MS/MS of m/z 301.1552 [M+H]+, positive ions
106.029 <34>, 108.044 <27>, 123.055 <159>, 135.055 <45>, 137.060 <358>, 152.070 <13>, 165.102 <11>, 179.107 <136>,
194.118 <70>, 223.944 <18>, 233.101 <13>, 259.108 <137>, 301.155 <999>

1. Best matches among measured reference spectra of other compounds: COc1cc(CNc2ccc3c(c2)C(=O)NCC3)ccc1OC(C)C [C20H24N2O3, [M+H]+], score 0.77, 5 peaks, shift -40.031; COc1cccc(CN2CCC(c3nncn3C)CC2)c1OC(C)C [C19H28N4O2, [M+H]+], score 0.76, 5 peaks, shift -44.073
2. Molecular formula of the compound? C17H20N2O3
3. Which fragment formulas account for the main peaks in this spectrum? 259.108 C14H15N2O3+; 137.060 C8H9O2+; 123.055 C6H7N2O+
4. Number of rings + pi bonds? 9
5. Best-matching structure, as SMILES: CCCOc1ccc(CNC(=O)c2cccnc2)cc1OC
6. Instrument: Orbitrap ID-X
7. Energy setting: 20% (normalized)
